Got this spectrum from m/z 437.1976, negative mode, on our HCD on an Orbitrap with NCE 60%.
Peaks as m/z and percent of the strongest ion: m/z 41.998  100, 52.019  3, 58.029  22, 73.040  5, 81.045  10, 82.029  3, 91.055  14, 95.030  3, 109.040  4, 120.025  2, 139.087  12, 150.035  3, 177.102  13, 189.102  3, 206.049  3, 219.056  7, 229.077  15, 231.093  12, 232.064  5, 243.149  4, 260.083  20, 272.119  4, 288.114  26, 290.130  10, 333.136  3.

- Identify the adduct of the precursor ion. [M-H]-
- Mass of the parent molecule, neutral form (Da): 438.2067
- Composition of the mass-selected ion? C24H26FN4O3-
- Key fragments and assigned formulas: 177.102 C10H13N2O-; 139.087 C7H11N2O-; 91.055 C7H7-; 58.029 C2H4NO-; 41.998 CNO-
- What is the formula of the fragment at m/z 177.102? C10H13N2O-
- Fragment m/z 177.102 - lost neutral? C14H13FN2O2
- Substructure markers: 41.998 = cyanate
- So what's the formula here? C24H27FN4O3
- Unsaturation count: 13
- What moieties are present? amide; imide; tertiary amine; urea; benzene ring; piperidine; aryl fluoride
- Tentative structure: O=C(CN1CCC2(CC1)NC(=O)N(Cc1ccc(F)cc1)C2=O)NCCc1ccccc1
